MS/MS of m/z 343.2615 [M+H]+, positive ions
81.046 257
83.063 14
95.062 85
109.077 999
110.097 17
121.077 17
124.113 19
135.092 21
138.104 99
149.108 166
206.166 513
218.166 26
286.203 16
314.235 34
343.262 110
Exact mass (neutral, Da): 342.2532
Candidate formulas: C16H31FN6O (-0.3 ppm), C18H34F4O (-1.0 ppm), C19H30N6 (+3.0 ppm), C18H34N2O4 (+6.9 ppm); 10 CHNOPSFCl formulas within 10 ppm
What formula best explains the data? C19H30N6
Parent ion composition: C19H31N6+
Peak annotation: 314.235 C18H28N5+; 206.166 C12H20N3+; 149.108 C9H13N2+; 138.104 C7H12N3+; 109.077 C6H9N2+; 95.062 C5H7N2+; 81.046 C4H5N2+
What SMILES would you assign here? n1ccc(C2C(CNCc3cnn(CC)c3)CCCN2C2CC2)n1C
MS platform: Bruker timsTOF Pro 2
Which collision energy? 20/40/60 eV combined
Collision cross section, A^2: 184.5
